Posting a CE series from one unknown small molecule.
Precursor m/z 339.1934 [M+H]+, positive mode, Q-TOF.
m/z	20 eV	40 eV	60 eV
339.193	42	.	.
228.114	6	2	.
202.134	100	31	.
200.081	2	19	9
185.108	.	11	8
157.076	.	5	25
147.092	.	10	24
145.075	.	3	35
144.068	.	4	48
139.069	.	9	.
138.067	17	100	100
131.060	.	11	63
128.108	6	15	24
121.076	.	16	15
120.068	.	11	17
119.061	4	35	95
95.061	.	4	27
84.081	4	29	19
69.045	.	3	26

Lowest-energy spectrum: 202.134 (C12H16N3+) on top. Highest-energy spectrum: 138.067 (C6H8N3O+) on top.
fragments	202.134 C12H16N3+; 200.081 C11H10N3O+; 185.108 C12H13N2+; 157.076 C10H9N2+; 147.092 C9H11N2+; 145.075 C9H9N2+; 144.068 C9H8N2+; 138.067 C6H8N3O+
formula	C18H22N6O
smiles	Cc1n[nH]c(C)c1NC(=O)N1CCC(c2c[nH]c3ncccc23)CC1
